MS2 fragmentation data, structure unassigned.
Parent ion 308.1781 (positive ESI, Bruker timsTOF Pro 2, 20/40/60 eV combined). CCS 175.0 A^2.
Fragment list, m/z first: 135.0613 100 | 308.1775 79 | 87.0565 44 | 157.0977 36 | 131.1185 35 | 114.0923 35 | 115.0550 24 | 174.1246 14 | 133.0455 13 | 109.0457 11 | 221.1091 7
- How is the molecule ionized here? [M+H]+
- What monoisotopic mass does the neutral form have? 307.1696
- Molecular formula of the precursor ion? C16H23FN3O2+
- Annotated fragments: 174.1246 C7H16N3O2+; 157.0977 C7H13N2O2+; 135.0613 C9H8F+; 133.0455 C9H6F+; 131.1185 C6H15N2O+; 114.0923 C6H12NO+; 109.0457 C7H6F+; 87.0565 C3H7N2O+
- Interpret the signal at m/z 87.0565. C3H7N2O+
- What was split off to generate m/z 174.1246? C9H7F
- Telltale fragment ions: 109.0457 = fluorobenzyl
- Which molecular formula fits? C16H22FN3O2
- From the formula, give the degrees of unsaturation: 7
- Detected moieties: tertiary amine; urea; benzene ring; morpholine; aryl fluoride
- Structure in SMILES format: C1Cc2cc(F)ccc2C1NC(=O)NCCN1CCOCC1
